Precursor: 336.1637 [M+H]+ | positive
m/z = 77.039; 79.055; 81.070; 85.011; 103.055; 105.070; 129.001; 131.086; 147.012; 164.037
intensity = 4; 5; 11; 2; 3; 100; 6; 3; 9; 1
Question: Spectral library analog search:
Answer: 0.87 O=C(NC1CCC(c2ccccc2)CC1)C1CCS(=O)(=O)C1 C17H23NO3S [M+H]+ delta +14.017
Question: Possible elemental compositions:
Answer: C18H25NO3S (+2.7 ppm), C12H26N5O2PS (+5.8 ppm), C18H22FNO4 (+9.4 ppm); 34 CHNOPSFCl formulas within 10 ppm
Question: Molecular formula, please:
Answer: C18H25NO3S
Question: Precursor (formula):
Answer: C18H26NO3S+
Question: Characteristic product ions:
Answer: 77.039 = phenyl
Question: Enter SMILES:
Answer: Cc1cccc(C2(CNC(=O)C3CCS(=O)(=O)C3)CCCC2)c1
Question: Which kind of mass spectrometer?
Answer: Bruker timsTOF Pro 2
Question: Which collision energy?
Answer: 40 eV
Question: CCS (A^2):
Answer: 180.9
